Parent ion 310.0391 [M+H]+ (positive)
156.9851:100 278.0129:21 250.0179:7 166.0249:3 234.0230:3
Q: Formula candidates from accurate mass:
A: C13H9ClFN3O3 (+0.6 ppm), C14H13ClNO3P (-1.1 ppm), C7H10F3NO9 (+3.4 ppm), C11H14ClFNO4P (-4.8 ppm); 36 CHNOPSFCl formulas within 5 ppm
Q: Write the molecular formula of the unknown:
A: C13H9ClFN3O3
Q: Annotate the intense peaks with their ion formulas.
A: 278.0129 C12H6ClFN3O2+, 250.0179 C11H6ClFN3O+, 156.9851 C7H3ClFO+
Q: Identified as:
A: methyl 3-(5-chloro-2-fluorobenzamido)pyrazine-2-carboxylate
Q: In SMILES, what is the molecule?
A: COC(=O)c1nccnc1NC(=O)c1cc(Cl)ccc1F
Q: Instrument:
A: Orbitrap ID-X
Q: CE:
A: NCE 30%
